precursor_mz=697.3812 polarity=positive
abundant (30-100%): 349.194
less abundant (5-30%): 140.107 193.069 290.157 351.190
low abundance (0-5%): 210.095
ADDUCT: [2M+H]+
NEUTRAL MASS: 348.1871
FORMULA: C19H28N2O2S
PRECURSOR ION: C38H57N4O4S2+
GROUPS: amide; thiophene
SMILES: CC(=O)NC1CCC(NC(=O)c2csc(C3CCCCC3)c2)CC1
INSTRUMENT: Bruker timsTOF Pro 2
COLLISION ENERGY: 20/40/60 eV combined
CCS: 284.9
